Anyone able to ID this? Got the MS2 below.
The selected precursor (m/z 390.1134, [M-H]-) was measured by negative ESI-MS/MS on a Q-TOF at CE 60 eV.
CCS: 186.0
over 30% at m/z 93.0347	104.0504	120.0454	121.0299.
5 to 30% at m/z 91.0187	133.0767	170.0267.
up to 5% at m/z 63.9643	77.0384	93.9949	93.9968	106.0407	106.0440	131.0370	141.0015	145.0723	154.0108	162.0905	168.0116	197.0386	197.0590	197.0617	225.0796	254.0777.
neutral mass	391.1202
precursor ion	C18H20N3O5S-
fragments	121.0299 C7H5O2-; 120.0454 C7H6NO-; 104.0504 C7H6N-
formula	C18H21N3O5S
rdbe	10
groups	sulfonamide; urea; benzene ring
smiles	CNS(=O)(=O)c1ccc(CNC(=O)N(C)Cc2ccc3c(c2)OCO3)cc1
